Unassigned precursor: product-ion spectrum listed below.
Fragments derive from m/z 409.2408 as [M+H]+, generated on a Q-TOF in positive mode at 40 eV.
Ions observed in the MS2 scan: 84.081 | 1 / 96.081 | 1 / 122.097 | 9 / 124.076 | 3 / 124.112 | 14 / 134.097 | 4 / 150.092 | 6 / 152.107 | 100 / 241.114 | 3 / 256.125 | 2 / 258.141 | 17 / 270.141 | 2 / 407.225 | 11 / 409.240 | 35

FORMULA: C24H29FN4O
SMILES: O=C(C1CC2CCCCN2C1)N1CCC(c2nccc(-c3ccc(F)cc3)n2)CC1
